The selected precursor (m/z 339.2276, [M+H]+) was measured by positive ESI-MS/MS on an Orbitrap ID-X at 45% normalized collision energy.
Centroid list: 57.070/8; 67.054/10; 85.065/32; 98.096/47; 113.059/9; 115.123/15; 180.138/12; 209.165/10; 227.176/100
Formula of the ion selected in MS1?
C18H31N2O4+
Fragment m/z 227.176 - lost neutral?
C6H8O2
Class-specific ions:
57.070 = butyl cation
State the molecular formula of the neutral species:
C18H30N2O4
Inferred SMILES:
CC1(CNC(=O)C2CCCOC2)CCN(C(=O)C2CCCOC2)C1
